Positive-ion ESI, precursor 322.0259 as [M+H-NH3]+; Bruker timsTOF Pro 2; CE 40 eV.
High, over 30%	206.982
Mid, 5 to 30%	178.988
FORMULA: C13H11ClF4N2O2
FRAGMENTS: 206.982 C8H3ClF3O+
RDBE: 7
SMILES: NC(=O)C1CC(F)CN1C(=O)c1ccc(Cl)c(C(F)(F)F)c1
